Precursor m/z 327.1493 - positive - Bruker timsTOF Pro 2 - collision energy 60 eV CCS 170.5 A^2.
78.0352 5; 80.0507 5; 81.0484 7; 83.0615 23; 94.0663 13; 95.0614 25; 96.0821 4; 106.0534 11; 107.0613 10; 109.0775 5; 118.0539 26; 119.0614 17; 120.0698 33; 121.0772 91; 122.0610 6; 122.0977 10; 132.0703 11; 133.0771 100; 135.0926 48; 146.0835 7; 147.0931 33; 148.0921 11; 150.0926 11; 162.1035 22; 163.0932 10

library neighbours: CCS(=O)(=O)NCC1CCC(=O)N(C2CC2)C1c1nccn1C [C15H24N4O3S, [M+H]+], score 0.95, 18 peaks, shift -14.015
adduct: [M+H]+
formula: C14H22N4O3S
fragments: 135.0926 C8H11N2+; 133.0771 C8H9N2+; 121.0772 C7H9N2+
smiles: Cn1ccnc1C1C(CNS(C)(=O)=O)CCC(=O)N1C1CC1
